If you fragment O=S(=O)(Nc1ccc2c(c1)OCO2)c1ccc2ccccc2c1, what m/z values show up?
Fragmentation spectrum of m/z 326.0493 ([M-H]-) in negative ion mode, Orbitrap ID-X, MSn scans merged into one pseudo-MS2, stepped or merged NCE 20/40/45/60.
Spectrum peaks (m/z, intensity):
strong (>30%): 143.0501 191.0168 234.0923 298.0538 326.0481
medium (5-30%): 63.9623 107.0375 108.0453 115.0553 127.0553 233.0844 297.0459
